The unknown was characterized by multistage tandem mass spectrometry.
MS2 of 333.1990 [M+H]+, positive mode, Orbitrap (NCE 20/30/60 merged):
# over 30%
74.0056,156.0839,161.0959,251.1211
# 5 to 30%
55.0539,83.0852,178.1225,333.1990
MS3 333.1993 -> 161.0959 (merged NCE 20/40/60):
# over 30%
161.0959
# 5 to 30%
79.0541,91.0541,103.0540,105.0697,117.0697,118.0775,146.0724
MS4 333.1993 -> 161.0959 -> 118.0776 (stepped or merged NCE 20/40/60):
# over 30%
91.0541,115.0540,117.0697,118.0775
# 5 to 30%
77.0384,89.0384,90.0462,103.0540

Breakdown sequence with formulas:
C19H29N2OS+ -(C8H16N2S)-> C11H13O+ -(C2H3O)-> C9H10+
- Write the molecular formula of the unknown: C19H28N2OS
- Deduced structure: S=C(NC(=O)c1ccc(C(C)(C)C)cc1)N(C)C1CCCCC1
